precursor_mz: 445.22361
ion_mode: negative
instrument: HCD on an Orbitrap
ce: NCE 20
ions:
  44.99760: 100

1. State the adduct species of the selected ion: [M+HCOO]-
2. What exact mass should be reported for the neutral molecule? 400.2250
3. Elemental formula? C24H32O5
4. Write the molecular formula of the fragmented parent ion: C25H33O7-
5. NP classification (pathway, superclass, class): Shikimates and Phenylpropanoids / Coumarins
6. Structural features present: alcohol; benzene ring
7. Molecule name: 7-[(2,6-dihydroxy-2,5,5,8a-tetramethyl-3,4,4a,6,7,8-hexahydro-1H-naphthalen-1-yl)methoxy]chromen-2-one
8. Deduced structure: CC1(O)CCC2C(C)(C)C(O)CCC2(C)C1COc1ccc2ccc(=O)oc2c1
9. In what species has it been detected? Ferula assa-foetida, Ferula sinaica, Ferula sinkiangensis, among others
